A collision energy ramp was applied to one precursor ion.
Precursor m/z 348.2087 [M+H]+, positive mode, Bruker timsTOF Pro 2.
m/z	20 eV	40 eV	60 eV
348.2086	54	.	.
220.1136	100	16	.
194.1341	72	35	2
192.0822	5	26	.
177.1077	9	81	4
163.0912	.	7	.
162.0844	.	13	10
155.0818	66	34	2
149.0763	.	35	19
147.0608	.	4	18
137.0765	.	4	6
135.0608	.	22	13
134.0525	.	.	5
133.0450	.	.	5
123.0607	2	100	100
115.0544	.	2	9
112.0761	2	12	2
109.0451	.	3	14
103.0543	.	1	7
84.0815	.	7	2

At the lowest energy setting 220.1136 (C13H15FNO+) is the base peak; at the highest, 123.0607 (C8H8F+) is.
Fragments: 220.1136 C13H15FNO+; 194.1341 C12H17FN+; 192.0822 C11H11FNO+; 177.1077 C12H14F+; 162.0844 C11H11F+; 155.0818 C7H11N2O2+; 149.0763 C10H10F+; 147.0608 C10H8F+
Formula: C19H26FN3O2
Smiles: Cc1cc(F)ccc1C1CCN(C(=O)NCC2(C)CCC(=O)N2)CC1
